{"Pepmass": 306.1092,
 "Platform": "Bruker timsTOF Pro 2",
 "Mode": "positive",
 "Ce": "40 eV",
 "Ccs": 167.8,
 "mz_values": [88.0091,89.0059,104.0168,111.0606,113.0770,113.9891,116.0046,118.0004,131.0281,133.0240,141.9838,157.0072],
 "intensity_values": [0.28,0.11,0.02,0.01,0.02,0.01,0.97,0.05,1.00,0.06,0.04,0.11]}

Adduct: [M+H]+
Formula: C12H17F2N3O2S
Groups: methoxy; urea; thiazole
Smiles: COc1cnc(NC(=O)NCCC2CCC(F)(F)C2)s1
Name: 1-[2-(3,3-difluorocyclopentyl)ethyl]-3-(5-methoxy-1,3-thiazol-2-yl)urea
